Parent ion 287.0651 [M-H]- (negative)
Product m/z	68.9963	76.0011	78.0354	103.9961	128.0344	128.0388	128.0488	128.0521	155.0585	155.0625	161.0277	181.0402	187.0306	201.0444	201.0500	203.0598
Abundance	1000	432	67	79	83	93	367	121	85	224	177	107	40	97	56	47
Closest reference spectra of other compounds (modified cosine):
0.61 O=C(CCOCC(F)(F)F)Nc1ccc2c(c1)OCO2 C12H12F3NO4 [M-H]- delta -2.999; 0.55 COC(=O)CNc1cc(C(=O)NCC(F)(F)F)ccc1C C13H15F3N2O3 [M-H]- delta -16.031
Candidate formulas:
C12H11F3N2O3 (+0.7 ppm), C7H17FN4O3S2 (-0.8 ppm), C9H12N4O7 (+6.2 ppm), C10H11ClF2N6 (+7.6 ppm), C13H18FO2PS (-8.8 ppm); 47 CHNOPSFCl formulas within 10 ppm
Anyone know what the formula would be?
C12H11F3N2O3
Identify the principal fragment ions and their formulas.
161.0277 C9H4FNO-; 128.0488 C9H6N-; 76.0011 C2F2N-; 68.9963 CF3-
Any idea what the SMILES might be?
O=C(NCC(F)(F)F)c1ccc(N2CCOC2=O)cc1
Which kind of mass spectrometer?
Bruker timsTOF Pro 2
CE:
60 eV
Collision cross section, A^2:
164.5
